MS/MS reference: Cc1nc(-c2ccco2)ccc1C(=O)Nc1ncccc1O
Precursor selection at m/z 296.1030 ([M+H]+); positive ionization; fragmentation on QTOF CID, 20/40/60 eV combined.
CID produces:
peaks <- data.frame(mz = c(296.103, 278.093, 186.056, 158.060, 140.050, 131.050, 130.065, 128.050, 103.055, 77.039),
  RelativeIntensity = c(15, 4, 100, 19, 8, 7, 22, 2, 32, 9),
  ion = c("C16H14N3O3+", "C16H12N3O2+", "C11H8NO2+", "C10H8NO+", "C10H6N+", NA, "C9H8N+", "C9H6N+", NA, "C6H5+"))
